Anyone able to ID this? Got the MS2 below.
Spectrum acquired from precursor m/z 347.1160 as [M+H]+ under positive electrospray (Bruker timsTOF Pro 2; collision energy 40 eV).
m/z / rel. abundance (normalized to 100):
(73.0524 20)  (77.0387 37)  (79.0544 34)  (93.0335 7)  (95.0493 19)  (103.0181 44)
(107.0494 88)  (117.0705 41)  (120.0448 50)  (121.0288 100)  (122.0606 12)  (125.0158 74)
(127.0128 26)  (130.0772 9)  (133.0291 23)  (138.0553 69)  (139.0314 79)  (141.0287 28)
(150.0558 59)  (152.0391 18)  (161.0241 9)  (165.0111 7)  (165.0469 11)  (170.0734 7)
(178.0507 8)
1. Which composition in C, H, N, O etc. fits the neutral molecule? C18H19ClN2O3
2. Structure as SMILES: NC(=O)c1ccc(OCC(=O)NCCCc2ccc(Cl)cc2)cc1
